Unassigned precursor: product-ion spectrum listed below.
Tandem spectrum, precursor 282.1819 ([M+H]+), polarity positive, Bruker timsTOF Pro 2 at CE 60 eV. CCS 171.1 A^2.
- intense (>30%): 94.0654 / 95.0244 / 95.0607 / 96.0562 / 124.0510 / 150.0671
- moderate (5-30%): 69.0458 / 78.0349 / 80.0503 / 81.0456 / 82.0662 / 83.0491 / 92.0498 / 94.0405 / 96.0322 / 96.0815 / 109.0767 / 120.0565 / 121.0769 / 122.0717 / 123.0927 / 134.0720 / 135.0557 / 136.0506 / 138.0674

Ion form [M+H]+; neutral M computed as 282.1819 - 1.0073 = 281.1746.
Formula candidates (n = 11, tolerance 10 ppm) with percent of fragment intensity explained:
C14H23N3O3 +2.4 ppm, 100%
C12H20FN7 -6.4 ppm, 68%
C14H23F4N -7.3 ppm, 31%
The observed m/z 150.0671 matches C7H8N3O+, which is contained in C14H23N3O3 and absent from C12H20FN7.
Best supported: C14H23N3O3, mass error +2.4 ppm, RDBE 5.
Observed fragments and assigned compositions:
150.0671 C7H8N3O+, loss of C7H16O2
134.0720 C7H8N3+, loss of C7H16O3
124.0510 C5H6N3O+, loss of C9H18O2
96.0562 C4H6N3+, loss of C10H18O3
95.0607 C5H7N2+, loss of C9H17NO3
95.0244 C4H3N2O+, loss of C10H21NO2
94.0654 C6H8N+, loss of C8H16N2O3
Answer: C14H23N3O3, C1(C)(C)CN(c2cncc(OCC)n2)CC(COC)O1
Can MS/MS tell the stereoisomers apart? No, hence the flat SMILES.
